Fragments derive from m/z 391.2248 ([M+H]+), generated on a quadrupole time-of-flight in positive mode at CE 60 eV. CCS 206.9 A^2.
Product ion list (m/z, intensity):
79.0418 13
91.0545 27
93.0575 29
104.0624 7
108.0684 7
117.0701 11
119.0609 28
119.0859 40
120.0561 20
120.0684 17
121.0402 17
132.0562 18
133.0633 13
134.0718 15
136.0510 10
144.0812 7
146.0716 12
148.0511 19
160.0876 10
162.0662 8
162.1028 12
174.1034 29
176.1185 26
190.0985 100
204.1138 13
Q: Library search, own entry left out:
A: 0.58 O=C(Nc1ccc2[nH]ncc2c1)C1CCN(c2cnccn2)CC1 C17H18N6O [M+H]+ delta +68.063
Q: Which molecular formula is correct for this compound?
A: C22H26N6O
Q: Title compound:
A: 1-[(4-ethylphenyl)methyl]-5-methyl-N-[4-(pyrrolidin-1-yl)pyridin-3-yl]-1H-1,2,3-triazole-4-carboxamide
Q: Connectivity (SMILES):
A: CCc1ccc(Cn2nnc(C(=O)Nc3cnccc3N3CCCC3)c2C)cc1
